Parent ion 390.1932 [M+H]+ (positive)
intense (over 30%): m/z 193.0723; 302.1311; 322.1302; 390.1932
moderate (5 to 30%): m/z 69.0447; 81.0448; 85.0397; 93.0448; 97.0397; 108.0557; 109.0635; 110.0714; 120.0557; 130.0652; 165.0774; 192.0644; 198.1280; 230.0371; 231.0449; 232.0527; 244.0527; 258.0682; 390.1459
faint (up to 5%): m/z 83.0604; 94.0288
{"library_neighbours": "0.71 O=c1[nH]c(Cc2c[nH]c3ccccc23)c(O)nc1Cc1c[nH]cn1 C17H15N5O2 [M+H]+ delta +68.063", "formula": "C22H23N5O2", "fragments": "322.1302 C17H16N5O2+; 198.1280 C14H16N+; 193.0723 C8H9N4O2+; 165.0774 C7H9N4O+; 130.0652 C9H8N+; 110.0714 C5H8N3+; 108.0557 C5H6N3+; 81.0448 C4H5N2+", "class": "Organoheterocyclic compounds > Indoles and derivatives > Pyrroloindoles", "smiles": "c12ccccc1C1(C(C)(C)C=C)CC3C(=O)NC(=Cc4cnc[nH]4)C(=O)N3C1N2", "name": "Roquefortine C", "main_genus": "Penicillium", "instrument": "Orbitrap ID-X, MSn scans merged into one pseudo-MS2", "collision_energy": "stepped or merged NCE 20/30/40/60"}
